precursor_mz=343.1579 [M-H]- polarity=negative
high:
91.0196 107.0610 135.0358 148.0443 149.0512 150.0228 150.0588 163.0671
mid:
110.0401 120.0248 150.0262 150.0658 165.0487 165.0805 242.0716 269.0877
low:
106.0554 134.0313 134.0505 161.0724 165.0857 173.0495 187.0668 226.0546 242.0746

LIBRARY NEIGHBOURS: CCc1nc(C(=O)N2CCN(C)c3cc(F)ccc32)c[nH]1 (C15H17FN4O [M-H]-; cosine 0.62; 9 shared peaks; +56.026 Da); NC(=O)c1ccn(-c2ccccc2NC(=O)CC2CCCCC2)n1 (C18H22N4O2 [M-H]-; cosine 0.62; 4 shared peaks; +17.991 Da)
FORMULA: C18H21FN4O2
SMILES: CC1Cc2c(C(=O)N3CCN(C)c4cc(F)ccc43)n[nH]c2C(C)O1
INSTRUMENT: Bruker timsTOF Pro 2
COLLISION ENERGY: 60 eV
CCS: 187.2
